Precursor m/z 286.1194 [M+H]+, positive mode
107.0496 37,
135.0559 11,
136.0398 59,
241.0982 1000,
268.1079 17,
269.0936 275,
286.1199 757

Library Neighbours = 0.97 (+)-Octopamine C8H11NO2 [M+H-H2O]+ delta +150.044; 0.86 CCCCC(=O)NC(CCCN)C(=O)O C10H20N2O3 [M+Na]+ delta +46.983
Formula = C15H15N3O3
Fragments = 269.0936 C15H13N2O3+, 241.0982 C14H13N2O2+, 136.0398 C7H6NO2+
Neutral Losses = H3N (ammonia) to 269.0936, CH3NO (formamide (or NH3 + CO)) to 241.0982
Groups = amide, benzene ring, pyridine
Smiles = Cn1ccc(C(=O)Nc2ccc(CC(N)=O)cc2)cc1=O
Instrument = Bruker timsTOF Pro 2
Collision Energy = 20 eV
